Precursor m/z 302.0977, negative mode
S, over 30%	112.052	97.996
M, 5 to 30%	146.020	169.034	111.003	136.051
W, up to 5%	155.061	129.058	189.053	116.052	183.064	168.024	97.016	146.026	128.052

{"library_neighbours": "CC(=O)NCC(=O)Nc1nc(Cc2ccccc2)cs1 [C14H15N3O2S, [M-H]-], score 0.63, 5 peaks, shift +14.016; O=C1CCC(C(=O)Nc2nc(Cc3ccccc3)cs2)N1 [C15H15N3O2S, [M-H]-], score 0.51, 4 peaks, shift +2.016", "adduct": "[M-H]-", "formula": "C15H17N3O2S", "name": "N-(4-benzyl-1,3-thiazol-2-yl)-2-(N-methylacetamido)acetamide", "smiles": "CC(=O)N(C)CC(=O)Nc1nc(Cc2ccccc2)cs1", "instrument": "Bruker timsTOF Pro 2", "collision_energy": "60 eV", "ccs": "179.3"}
